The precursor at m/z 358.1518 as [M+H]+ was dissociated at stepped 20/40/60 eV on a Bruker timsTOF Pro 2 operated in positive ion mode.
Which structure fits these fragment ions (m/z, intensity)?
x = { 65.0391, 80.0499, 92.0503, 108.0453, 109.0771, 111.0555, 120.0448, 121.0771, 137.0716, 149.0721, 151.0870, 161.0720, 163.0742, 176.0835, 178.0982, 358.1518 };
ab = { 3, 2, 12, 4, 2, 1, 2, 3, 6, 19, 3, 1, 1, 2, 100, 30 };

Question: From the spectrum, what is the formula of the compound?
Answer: C17H19N5O4
Question: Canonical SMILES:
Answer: CN(C(=O)CN1CCc2c(ncn(C)c2=O)C1)c1ccc([N+](=O)[O-])cc1
Question: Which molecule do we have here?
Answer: N-methyl-2-{3-methyl-4-oxo-3H,4H,5H,6H,7H,8H-pyrido[3,4-d]pyrimidin-7-yl}-N-(4-nitrophenyl)acetamide
